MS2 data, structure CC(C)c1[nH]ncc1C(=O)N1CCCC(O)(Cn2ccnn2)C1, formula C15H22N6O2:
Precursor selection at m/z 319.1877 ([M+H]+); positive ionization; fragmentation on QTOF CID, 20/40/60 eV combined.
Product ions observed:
[96.081,114] "C6H10N+"
[109.040,64] "C5H5N2O+"
[119.061,61] "C7H7N2+"
[122.048,50]
[137.072,1000] "C7H9N2O+"
[165.114,48] "C8H13N4+"
[183.125,376] "C8H15N4O+"
[319.187,98] "C15H23N6O2+"
